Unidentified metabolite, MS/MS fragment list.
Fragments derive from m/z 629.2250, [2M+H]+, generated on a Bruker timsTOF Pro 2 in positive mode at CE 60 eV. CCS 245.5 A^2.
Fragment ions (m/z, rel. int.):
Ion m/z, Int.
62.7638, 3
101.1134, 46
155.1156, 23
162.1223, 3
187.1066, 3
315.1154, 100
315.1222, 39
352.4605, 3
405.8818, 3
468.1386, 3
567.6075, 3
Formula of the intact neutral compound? C14H19FN2O3S. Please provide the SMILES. CC1CN(C(=O)C(C)S(=O)(=O)c2ccc(F)cc2)CCN1.
